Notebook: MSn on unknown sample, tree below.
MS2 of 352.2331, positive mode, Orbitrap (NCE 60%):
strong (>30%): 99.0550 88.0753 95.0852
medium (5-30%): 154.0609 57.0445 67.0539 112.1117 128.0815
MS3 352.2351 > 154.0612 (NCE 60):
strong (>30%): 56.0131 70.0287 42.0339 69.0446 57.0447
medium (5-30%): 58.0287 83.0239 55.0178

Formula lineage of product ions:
C17H30N5O3+ -(C11H22N2O)-> C6H8N3O2+
{"adduct": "[M+H]+", "formula": "C17H29N5O3", "smiles": "Cc1noc(CCNC(=O)NCC2(N3CCOCC3)CCCCC2)n1"}
